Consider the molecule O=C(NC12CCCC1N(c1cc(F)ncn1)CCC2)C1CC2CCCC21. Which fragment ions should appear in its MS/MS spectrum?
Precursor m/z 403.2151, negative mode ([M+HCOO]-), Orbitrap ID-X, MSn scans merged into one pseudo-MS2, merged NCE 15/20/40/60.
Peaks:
44.998|999 112.032|55[C4H3FN3-] 138.092|22[C8H12NO-] 357.209|77[C20H26FN4O-]
